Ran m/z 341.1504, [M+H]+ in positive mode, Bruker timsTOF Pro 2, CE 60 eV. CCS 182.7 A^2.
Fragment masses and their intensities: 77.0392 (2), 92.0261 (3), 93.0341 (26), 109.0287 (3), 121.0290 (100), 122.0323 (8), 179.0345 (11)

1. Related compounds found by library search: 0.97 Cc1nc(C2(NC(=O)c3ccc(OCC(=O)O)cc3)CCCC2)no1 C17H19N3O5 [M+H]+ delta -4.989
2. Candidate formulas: C19H20N2O4 (+2.4 ppm), C11H24N4O6S (+4.3 ppm), C9H19ClF2N10 (-5.7 ppm), C11H22ClF5N4 (-6.4 ppm); 62 CHNOPSFCl formulas within 10 ppm
3. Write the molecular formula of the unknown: C19H20N2O4
4. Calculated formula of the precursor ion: C19H21N2O4+
5. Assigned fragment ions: 179.0345 C9H7O4+, 121.0290 C7H5O2+, 93.0341 C6H5O+, 92.0261 C6H4O+
6. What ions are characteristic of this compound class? 77.0392 = phenyl
7. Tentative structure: CN1CCCN(C(=O)c2ccc(OCC(=O)O)cc2)c2ccccc21
